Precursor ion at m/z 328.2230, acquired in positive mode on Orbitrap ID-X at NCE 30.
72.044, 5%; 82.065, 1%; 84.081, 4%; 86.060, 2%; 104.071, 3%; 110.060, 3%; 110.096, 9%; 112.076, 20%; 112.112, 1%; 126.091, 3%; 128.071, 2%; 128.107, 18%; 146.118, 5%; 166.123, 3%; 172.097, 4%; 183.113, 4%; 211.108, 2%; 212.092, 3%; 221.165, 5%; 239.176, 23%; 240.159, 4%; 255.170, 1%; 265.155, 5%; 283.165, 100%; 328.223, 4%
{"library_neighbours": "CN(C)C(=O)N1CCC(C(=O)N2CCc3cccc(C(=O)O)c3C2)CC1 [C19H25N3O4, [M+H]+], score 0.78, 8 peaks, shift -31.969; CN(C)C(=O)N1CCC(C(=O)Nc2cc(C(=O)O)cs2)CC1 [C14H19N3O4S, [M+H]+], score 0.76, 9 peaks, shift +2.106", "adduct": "[M+H]+", "neutral_mass": "327.2158", "candidate_formulas": "C16H29N3O4 (-0.3 ppm), C17H25N7 (-4.3 ppm), C9H26FN9O3 (+4.5 ppm); 9 CHNOPSFCl formulas within 5 ppm", "formula": "C16H29N3O4", "groups": "amide; alcohol; urea; piperidine; morpholine", "smiles": "CN(C)C(=O)N1CCC(C(=O)N2CC(CO)OC(C)(C)C2)CC1"}
